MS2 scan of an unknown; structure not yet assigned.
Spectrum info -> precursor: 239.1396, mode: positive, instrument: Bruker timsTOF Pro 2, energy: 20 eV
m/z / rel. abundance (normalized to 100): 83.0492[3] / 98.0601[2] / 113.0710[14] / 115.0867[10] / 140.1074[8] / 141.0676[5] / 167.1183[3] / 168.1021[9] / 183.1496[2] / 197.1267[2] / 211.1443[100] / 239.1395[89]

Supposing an [M+H-H2O]+ ion, M works out to 239.1396 + 17.0033 = 256.1429 Da.
10 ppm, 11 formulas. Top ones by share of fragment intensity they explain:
C9H21FN2O5 -2.2 ppm, 10%
C12H20N2O4 +2.3 ppm, 96%
C7H21ClN6O2 +5.6 ppm, 70%
C11H23F2O2P +9.8 ppm, 3%
Second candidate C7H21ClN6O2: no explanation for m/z 183.1496. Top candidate C12H20N2O4: C10H19N2O+.
Record: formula C12H20N2O4; mass accuracy +2.3 ppm; RDBE 4; chosen by fragment support.
Reading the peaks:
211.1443 C11H19N2O2+, loss of carbon monoxide (CO)
168.1021 C9H14NO2+, loss of C3H5NO
141.0676 C6H9N2O2+, loss of C6H10O
140.1074 C8H14NO+, loss of C4H5NO2
115.0867 C5H11N2O+, loss of C7H8O2
113.0710 C5H9N2O+, loss of C7H10O2
Rough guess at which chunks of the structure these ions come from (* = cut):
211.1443 *CC(C)(C)CC(=O)N1CCNC(=O)C1C
141.0676 *C(=O)N1CCNC(=O)C1C
115.0867 *N1CCNC(=O)C1C
113.0710 *N1CCNC(=O)C1C
Spectrum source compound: CC1C(=O)NCCN1C(=O)CC(C)(C)CC(=O)O, C12H20N2O4.
